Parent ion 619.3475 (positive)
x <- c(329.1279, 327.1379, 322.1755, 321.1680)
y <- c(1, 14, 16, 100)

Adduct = [2M+Na]+
Formula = C17H22N4O
Instrument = Bruker timsTOF Pro 2
Collision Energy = 20 eV
Ccs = 245.4
